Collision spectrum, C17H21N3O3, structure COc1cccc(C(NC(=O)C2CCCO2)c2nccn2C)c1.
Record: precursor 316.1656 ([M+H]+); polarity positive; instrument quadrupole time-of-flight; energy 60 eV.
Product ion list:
strong (>30%): 157.0764 [C10H9N2+] 158.0839 [C10H10N2+] 186.0793 [C11H10N2O+]
medium (5-30%): 143.0608 171.0554 185.0711 [C11H9N2O+]
weak (<5%): 132.0686 201.1019 [C12H13N2O+]
Collision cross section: 176.0
